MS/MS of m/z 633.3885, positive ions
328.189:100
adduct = [2M+Na]+
neutral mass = 305.1991
formula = C18H27NO3
fragments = 328.189 C18H27NNaO3+
instrument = Bruker timsTOF Pro 2
collision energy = 40 eV
ccs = 263.6
